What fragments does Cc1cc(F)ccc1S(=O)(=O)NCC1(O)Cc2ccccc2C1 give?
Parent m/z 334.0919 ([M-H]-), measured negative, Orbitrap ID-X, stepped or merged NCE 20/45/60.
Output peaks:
intense (above 30% of base peak) at m/z 188.0181 [C7H7FNO2S-], 334.0909 [C17H17FNO3S-], 173.0074 [C7H6FO2S-].
moderate (5-30%) at m/z 109.0456 [C7H6F-], 124.0565.
faint (below 5%) at m/z 79.9809 [H2NO2S-].
